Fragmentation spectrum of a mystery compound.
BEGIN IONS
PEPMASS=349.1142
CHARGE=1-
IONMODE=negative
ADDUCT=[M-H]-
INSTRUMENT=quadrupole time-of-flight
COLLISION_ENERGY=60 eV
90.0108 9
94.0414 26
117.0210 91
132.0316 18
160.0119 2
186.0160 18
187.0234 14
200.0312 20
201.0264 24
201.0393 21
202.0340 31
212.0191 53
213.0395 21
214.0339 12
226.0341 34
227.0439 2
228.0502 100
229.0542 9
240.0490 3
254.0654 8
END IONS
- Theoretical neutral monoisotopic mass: 350.1215
- Precursor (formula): C14H12F3N8-
- Identify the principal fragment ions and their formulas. 228.0502 C8H5F3N5-, 226.0341 C8H3F3N5-, 212.0191 C7HF3N5-, 202.0340 C6H3F3N5-, 117.0210 C5HN4-
- Annotation, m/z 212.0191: C7HF3N5-
- What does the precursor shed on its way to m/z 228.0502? C6H7N3
- MolecularFormula: C14H13F3N8
- How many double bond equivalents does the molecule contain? 11
- Which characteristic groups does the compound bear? aniline nitrogen, piperazine, imidazole, pyrimidine, trifluoromethyl
- Write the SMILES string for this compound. FC(F)(F)c1nc(N2CCN(c3cccnn3)CC2)c2nc[nH]c2n1
